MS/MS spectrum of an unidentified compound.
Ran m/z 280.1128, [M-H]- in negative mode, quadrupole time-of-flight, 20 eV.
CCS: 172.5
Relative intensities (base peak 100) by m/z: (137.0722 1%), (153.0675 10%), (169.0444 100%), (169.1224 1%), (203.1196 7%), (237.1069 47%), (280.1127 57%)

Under [M-H]-, neutral M equals 280.1128 + 1.0073 = 281.1201 Da.
How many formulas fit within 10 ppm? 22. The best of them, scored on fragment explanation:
C13H19N3O2S +1.0 ppm, 100%
C12H21ClFNO3 +2.4 ppm, 88%
C11H21FNO4P +3.0 ppm, 88%
C10H20FN3O3S -3.1 ppm, 72%
C8H20ClN7S +4.0 ppm, 61%
Of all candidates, C13H19N3O2S explains the product ions best (+1.0 ppm, RDBE 6).
Identify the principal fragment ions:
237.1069 C12H17N2OS-, loss of isocyanic acid (CHNO)
169.0444 C7H9N2OS-, loss of C6H9NO
Compound: C1CCC(Sc2nc(O)cc(CCC)n2)C(=O)NC1; Formula: C13H19N3O2S
